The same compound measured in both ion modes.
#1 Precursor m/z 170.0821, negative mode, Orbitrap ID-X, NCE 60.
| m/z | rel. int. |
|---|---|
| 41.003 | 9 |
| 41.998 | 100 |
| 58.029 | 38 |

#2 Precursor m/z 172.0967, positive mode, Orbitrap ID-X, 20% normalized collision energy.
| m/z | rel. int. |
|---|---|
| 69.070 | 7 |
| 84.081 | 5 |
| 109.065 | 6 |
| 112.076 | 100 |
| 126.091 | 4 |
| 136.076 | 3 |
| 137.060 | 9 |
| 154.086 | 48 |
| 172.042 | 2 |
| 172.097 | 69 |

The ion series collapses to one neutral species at 171.0894 from 170.0821 as [M-H]-; 171.0894 from 172.0967 as [M+H]+.
{"formula": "C8H13NO3", "fragments": "from the [M-H]- precursor, 58.029 C2H4NO-, 41.998 CNO-, 41.003 C2HO-", "name": "2-(7-oxoazepan-2-yl)acetic acid", "smiles": "O=C(O)CC1CCCCC(=O)N1"}
